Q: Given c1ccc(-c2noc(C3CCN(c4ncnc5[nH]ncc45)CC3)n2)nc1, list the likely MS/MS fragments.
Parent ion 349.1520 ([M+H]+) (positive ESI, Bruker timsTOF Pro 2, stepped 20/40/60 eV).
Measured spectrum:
349.152 100
148.063 63
202.109 29
120.053 23
230.104 19
174.078 18
119.036 9
78.034 6
201.100 3
160.062 3
200.093 3
161.072 2
186.078 2
212.092 2
CCS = 174.1
